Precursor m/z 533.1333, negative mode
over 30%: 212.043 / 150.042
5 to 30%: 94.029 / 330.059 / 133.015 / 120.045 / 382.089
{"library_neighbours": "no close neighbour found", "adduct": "[M+Cl]-", "neutral_mass": "498.1627", "formula": "C24H21F3N6O3", "rdbe": "16", "smiles": "C(F)(F)(F)c1cc(-c2cccnc2)nn1-c1ccc(NC(=O)c2ccc(=O)n(CCOCC)c2)nc1", "instrument": "Orbitrap ID-X", "collision_energy": "60% (normalized)"}
